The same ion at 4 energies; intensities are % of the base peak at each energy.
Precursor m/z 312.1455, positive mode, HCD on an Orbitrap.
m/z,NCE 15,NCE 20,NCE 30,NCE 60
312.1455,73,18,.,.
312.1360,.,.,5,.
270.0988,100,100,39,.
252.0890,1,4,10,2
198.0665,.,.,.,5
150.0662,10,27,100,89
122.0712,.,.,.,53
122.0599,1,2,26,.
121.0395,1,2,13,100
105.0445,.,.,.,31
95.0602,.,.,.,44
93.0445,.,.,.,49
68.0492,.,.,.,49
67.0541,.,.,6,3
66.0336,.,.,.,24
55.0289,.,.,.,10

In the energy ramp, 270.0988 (C13H12N5O2+) starts as the base peak and 121.0395 (C6H5N2O+) ends as it.
Adduct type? [M+H]+. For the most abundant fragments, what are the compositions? 270.0988 C13H12N5O2+; 252.0890 C13H10N5O+; 150.0662 C7H8N3O+; 122.0712 C6H8N3+; 121.0395 C6H5N2O+; 105.0445 C6H5N2+; 95.0602 C5H7N2+; 93.0445 C5H5N2+. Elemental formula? C16H17N5O2. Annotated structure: CC(C)n1nc(-c2ccco2)cc1NC(=O)Cc1cncnc1.
